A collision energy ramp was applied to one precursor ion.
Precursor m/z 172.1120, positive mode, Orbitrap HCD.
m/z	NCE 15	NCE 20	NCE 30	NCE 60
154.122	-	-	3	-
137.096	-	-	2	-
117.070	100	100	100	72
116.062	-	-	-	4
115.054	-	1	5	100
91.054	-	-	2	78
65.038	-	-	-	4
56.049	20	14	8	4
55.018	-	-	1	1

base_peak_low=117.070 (C9H9+); base_peak_high=115.054 (C9H7+)
1. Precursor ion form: [M+H]+
2. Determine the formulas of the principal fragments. 117.070 C9H9+; 115.054 C9H7+; 91.054 C7H7+; 56.049 C3H6N+
3. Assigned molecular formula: C12H13N
4. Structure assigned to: rasagiline
5. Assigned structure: C(C#C)NC1CCc2ccccc21
